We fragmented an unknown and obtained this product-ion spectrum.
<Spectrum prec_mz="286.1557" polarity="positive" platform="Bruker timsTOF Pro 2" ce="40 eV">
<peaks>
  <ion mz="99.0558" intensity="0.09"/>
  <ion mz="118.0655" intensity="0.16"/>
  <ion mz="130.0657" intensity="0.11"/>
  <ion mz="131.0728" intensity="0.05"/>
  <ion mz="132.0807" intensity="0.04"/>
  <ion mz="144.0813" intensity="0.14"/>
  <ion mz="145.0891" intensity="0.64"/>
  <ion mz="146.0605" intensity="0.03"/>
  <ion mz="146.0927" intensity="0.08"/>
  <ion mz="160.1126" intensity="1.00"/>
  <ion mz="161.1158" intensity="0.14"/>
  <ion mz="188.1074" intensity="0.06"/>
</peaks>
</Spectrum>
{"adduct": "[M+H]+", "formula": "C16H19N3O2", "smiles": "Cc1cc(NC(=O)CNc2cccc3c2CCCC3)no1"}
